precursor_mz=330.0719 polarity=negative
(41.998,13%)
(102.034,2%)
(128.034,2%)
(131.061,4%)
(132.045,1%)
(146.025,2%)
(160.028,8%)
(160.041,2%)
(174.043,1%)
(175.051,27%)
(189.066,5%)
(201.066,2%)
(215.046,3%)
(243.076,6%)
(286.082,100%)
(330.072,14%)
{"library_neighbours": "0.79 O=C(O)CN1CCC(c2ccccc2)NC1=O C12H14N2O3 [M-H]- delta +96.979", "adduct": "[M-H]-", "candidate_formulas": "C17H18NO2PS (-1.2 ppm), C14H16F2NO4P (+2.0 ppm), C8H18FN5O4S2 (+2.3 ppm), C15H13N3O6 (-3.8 ppm), C11H9N9O4 (+4.3 ppm); 36 CHNOPSFCl formulas within 5 ppm", "formula": "C15H13N3O6", "fragments": "286.082 C14H12N3O4-, 175.051 C9H7N2O2-, 41.998 CNO-", "smiles": "O=C(O)CNc1cccc2c1C(=O)N(C1CCC(=O)NC1=O)C2=O", "name": "Thalidomide-NH-CH2-COOH", "instrument": "Orbitrap ID-X", "collision_energy": "stepped or merged NCE 15/20/60"}
